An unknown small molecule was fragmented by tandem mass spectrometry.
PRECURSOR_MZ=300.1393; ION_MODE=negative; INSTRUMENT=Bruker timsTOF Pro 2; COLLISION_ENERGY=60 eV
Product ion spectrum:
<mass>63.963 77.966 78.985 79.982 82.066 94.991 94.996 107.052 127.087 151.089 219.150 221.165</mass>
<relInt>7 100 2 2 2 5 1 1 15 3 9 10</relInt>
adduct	[M-H]-
neutral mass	301.1460
precursor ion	C13H22N3O3S-
fragments	221.165 C13H21N2O-, 219.150 C13H19N2O-, 127.087 C6H11N2O-, 77.966 NO2S-, 63.963 O2S-
formula	C13H23N3O3S
rdbe	4
groups	amide, sulfonamide, piperidine
smiles	NS(=O)(=O)N1CCC(C(=O)NC(C2CC2)C2CC2)CC1
